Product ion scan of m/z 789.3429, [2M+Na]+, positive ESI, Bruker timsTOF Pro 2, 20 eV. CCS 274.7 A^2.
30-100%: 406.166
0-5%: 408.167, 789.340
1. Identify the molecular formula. C19H29NO5S
2. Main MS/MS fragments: 406.166 C19H29NNaO5S+
